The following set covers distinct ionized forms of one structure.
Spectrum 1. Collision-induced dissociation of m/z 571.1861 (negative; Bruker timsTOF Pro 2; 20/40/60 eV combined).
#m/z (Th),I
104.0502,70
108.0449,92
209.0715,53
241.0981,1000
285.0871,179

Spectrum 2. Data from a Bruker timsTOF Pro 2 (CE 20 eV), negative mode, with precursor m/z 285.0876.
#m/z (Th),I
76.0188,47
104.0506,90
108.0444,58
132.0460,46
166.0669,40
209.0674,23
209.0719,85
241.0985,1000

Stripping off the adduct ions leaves 286.0967 from 571.1861 as [2M-H]-; 286.0949 from 285.0876 as [M-H]-.
Q: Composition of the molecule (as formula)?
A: C15H14N2O4
Q: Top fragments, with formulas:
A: from the [M-H]- precursor, 241.0985 C14H13N2O2-; 209.0719 C13H9N2O-; 108.0444 C6H6NO-; 104.0506 C7H6N-; 76.0188 C5H2N-
Q: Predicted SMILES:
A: c1ccccc1C(NC(=O)c1ccc(OC)nc1)C(=O)O
